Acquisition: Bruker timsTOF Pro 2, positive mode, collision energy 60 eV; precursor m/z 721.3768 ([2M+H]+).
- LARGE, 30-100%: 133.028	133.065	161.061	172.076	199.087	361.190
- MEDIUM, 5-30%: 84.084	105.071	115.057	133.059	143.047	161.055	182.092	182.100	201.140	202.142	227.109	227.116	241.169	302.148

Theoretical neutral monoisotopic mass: 360.1838. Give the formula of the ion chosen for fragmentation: C46H49N4O4+. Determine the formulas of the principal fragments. 227.109 C15H15O2+; 201.140 C13H17N2+; 199.087 C12H11N2O+; 161.061 C10H9O2+; 133.065 C9H9O+; 133.028 C8H5O2+; 115.057 C9H7+; 105.071 C8H9+. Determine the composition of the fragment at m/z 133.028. C8H5O2+. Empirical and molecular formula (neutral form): C23H24N2O2. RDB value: 13. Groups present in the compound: amide, benzene ring, indole, piperidine. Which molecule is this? 3-{1-[2-(prop-2-en-1-yloxy)benzoyl]piperidin-4-yl}-1H-indole. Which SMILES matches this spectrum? C=CCOc1ccccc1C(=O)N1CCC(c2c[nH]c3ccccc23)CC1.
